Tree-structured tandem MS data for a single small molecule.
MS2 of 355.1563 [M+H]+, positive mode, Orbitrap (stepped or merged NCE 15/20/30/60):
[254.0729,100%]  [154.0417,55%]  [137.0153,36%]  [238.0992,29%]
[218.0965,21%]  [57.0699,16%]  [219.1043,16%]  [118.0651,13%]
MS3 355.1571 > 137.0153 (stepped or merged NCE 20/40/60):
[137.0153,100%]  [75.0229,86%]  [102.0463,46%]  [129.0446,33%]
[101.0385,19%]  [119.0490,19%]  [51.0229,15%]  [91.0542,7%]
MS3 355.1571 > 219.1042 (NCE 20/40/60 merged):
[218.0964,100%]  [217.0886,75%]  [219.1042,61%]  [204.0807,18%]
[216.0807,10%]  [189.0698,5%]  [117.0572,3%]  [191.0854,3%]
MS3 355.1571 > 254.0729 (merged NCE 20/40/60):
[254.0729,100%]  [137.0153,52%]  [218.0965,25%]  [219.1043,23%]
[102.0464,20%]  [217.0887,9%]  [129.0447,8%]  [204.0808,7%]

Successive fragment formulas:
C21H24ClN2O+ -(C13H18N2O)-> C8H6Cl+
C21H24ClN2O+ -(C5H11ClNO)-> C16H13N+
C21H24ClN2O+ -(C5H11NO)-> C16H13ClN+
1. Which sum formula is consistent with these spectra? C21H23ClN2O
2. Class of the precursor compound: Organoheterocyclic compounds > Indoles and derivatives > Indoles
3. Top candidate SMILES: CC(C)CC(=O)NCC(c1ccccc1Cl)c1c[nH]c2ccccc12
